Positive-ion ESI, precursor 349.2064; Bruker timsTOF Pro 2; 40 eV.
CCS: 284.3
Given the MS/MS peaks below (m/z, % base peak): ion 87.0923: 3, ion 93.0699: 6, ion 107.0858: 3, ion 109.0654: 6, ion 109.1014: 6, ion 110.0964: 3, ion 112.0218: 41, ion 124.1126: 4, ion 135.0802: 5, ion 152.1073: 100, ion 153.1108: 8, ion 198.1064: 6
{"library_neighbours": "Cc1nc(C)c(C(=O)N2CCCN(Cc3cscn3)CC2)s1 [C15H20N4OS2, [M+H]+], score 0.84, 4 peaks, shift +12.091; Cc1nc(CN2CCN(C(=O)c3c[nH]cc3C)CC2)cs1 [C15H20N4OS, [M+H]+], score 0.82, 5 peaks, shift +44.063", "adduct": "[M+H]+", "candidate_formulas": "C12H27F3N4O4 (+2.0 ppm), C18H28N4OS (+2.1 ppm), C15H26F2N4O3 (+5.2 ppm), C20H29ClN2O (+6.6 ppm), C22H30ClF (-8.3 ppm); 31 CHNOPSFCl formulas within 10 ppm", "formula": "C18H28N4OS", "fragments": "152.1073 C9H14NO+, 112.0218 C5H6NS+, 109.1014 C8H13+", "smiles": "Cc1ncc(CN2CCN(C(=O)CC3CC4CCC(C3)N4)CC2)s1", "name": "2-{8-azabicyclo[3.2.1]octan-3-yl}-1-{4-[(2-methyl-1,3-thiazol-5-yl)methyl]piperazin-1-yl}ethan-1-one"}
